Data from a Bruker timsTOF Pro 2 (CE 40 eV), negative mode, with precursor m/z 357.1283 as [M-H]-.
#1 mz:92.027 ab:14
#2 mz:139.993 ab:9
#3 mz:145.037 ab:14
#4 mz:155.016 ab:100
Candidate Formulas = C11H21ClF6N4 (-0.9 ppm), C19H22N2O3S (+1.3 ppm), C18H25Cl2FN2 (-6.4 ppm), C8H19F5N6O4 (-9.0 ppm), C15H23F4O3P (+9.7 ppm); 92 CHNOPSFCl formulas within 10 ppm
Formula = C19H22N2O3S
Precursor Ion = C19H21N2O3S-
Smiles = CS(=O)(=O)c1ccc(CNC(=O)NC2CC(c3ccccc3)C2)cc1
Name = 1-[(4-methanesulfonylphenyl)methyl]-3-(3-phenylcyclobutyl)urea
